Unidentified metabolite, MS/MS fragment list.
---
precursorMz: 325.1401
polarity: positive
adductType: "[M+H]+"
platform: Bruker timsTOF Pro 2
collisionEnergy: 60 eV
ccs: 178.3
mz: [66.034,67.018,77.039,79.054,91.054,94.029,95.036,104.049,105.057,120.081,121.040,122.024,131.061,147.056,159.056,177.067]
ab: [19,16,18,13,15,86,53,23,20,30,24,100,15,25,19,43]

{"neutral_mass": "324.1321", "precursor_ion": "C15H21N2O6+", "fragments": "122.024 C6H4NO2+, 95.036 C5H5NO+, 94.029 C5H4NO+", "formula": "C15H20N2O6", "rdbe": "7", "groups": "carboxylic acid, amide, methoxy, pyridine", "smiles": "COCCC(NC(=O)c1ccnc(OC2CCOC2)c1)C(=O)O"}
